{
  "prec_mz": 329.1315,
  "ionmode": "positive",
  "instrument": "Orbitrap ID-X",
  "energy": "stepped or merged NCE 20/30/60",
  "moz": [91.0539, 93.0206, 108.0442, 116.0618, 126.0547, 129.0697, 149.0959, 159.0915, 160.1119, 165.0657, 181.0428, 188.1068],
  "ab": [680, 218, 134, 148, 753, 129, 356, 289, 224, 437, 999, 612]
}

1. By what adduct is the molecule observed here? [M+H]+
2. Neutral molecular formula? C18H20N2O2S
3. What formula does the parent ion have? C18H21N2O2S+
4. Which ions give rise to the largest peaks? 181.0428 C8H9N2OS+, 149.0959 C10H13O+, 129.0697 C10H9+, 116.0618 C9H8+, 108.0442 C6H6NO+, 93.0206 C5H3NO+, 91.0539 C7H7+
5. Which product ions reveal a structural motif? 91.0539 = benzyl/tropylium
6. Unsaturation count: 10
7. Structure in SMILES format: COc1cccc(N(C)C(=S)Oc2ccc3c(c2)CCCC3)n1
8. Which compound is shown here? Liranaftate
